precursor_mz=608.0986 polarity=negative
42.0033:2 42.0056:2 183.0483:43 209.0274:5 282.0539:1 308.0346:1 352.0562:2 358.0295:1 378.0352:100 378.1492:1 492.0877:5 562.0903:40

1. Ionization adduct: [M+HCOO]-
2. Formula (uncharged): C25H20F7NO4S
3. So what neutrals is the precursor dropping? CH2O2 (formic acid from the adduct) to 562.0903
4. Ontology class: Benzene and substituted derivatives / Biphenyls and derivatives
5. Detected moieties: amide, sulfone, alcohol, benzene ring, trifluoromethyl, aryl fluoride
6. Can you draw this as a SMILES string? CCS(=O)(=O)c1ccc(CC(=O)Nc2ccc(-c3ccc(C(O)(C(F)(F)F)C(F)(F)F)cc3F)cc2)cc1
7. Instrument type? Orbitrap ID-X
8. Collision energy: 20% (normalized)
